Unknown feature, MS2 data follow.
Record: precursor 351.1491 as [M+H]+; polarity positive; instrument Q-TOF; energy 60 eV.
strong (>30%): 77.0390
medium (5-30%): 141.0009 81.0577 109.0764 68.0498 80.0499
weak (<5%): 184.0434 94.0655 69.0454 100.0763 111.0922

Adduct [M+H]+ -> M = 351.1491 - 1.0073 = 350.1418 Da
For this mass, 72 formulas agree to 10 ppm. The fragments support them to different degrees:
C14H16F2N8O +0.9 ppm, 100%
C16H22N4O3S +1.6 ppm, 100%
C13H23FN4O4S -1.7 ppm, 100%
C11H17F3N8O2 -2.4 ppm, 100%
Fragments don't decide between C16H22N4O3S and C14H16F2N8O here. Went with C16H22N4O3S (+1.6 ppm, RDBE 8).
Top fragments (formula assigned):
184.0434 C8H10NO2S+, loss of C8H13N3O
141.0009 C6H5O2S+, loss of C10H18N4O
109.0764 C6H9N2+, loss of C10H14N2O3S
81.0577 C5H7N+, loss of C11H16N3O3S
80.0499 C5H6N+, loss of C11H17N3O3S
77.0390 C6H5+, loss of C10H18N4O3S; phenyl
68.0498 C4H6N+, loss of C12H17N3O3S
Which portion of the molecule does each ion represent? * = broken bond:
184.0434 *CCNS(=O)(=O)c1ccccc1
141.0009 *S(=O)(=O)c1ccccc1
77.0390 *c1ccccc1
The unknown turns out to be N-{2-[(4R)-2-(1H-imidazol-2-yl)-4-methoxypyrrolidin-1-yl]ethyl}benzenesulfonamide; its formula is C16H22N4O3S and its SMILES is COC1CC(c2ncc[nH]2)N(CCNS(=O)(=O)c2ccccc2)C1.
